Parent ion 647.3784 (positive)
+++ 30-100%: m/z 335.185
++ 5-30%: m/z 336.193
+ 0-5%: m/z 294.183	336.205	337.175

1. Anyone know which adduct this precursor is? [2M+Na]+
2. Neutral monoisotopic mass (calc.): 312.1950
3. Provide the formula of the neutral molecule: C18H24N4O
4. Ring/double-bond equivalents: 9
5. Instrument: Bruker timsTOF Pro 2
6. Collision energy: 20 eV
7. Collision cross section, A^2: 255.9
